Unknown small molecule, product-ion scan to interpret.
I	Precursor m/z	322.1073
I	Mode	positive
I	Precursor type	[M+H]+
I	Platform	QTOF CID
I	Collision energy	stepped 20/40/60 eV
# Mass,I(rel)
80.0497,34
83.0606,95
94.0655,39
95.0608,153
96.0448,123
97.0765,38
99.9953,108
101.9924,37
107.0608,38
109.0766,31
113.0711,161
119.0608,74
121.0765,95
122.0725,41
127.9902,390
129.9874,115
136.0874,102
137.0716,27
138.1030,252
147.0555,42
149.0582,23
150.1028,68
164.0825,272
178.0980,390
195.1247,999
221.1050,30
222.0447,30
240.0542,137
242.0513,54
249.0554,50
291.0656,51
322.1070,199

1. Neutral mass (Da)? 321.0993
2. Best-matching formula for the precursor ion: C14H17ClN5O2+
3. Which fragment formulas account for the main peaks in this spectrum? 240.0542 C10H11ClN3O2+; 195.1247 C9H15N4O+; 178.0980 C9H12N3O+; 164.0825 C8H10N3O+; 138.1030 C7H12N3+; 127.9902 C5H3ClNO+; 113.0711 C5H9N2O+; 95.0608 C5H7N2+
4. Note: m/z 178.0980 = C9H12N3O+
5. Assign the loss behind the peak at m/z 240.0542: C4H6N2
6. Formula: C14H16ClN5O2
7. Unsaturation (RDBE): 9
8. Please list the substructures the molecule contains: amide, lactam, pyrazole, aryl chloride
9. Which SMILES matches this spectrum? CN1C(=O)CC(NC(=O)c2cc(Cl)c[nH]2)C1c1ccnn1C
10. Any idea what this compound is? 4-chloro-N-[(2R,3R)-1-methyl-2-(1-methyl-1H-pyrazol-5-yl)-5-oxopyrrolidin-3-yl]-1H-pyrrole-2-carboxamide
